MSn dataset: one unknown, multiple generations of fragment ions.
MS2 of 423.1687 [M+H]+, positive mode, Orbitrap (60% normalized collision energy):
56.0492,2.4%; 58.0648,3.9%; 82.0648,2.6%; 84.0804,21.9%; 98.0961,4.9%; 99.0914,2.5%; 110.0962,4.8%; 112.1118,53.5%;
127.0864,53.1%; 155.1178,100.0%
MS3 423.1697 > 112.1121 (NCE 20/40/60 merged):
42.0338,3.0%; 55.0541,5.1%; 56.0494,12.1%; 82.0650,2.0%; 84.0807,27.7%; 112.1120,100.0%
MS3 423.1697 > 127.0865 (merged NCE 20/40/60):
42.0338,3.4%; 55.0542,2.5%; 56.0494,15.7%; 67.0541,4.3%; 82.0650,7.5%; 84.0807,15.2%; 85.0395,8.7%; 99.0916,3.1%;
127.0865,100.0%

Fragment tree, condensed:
C19H27N4O5S+ -(C12H13N3O5S)-> C7H14N+
C19H27N4O5S+ -(C13H16N2O4S)-> C6H11N2O+
Give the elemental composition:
C19H26N4O5S
Elucidated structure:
CCN1CCCC1CNC(=O)c1nc(CCS(=O)(=O)c2ccc(OC)cc2)no1
Identify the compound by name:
N-[(1-ETHYLPYRROLIDIN-2-YL)METHYL]-3-[2-(4-METHOXYBENZENESULFONYL)ETHYL]-1,2,4-OXADIAZOLE-5-CARBOXAMIDE
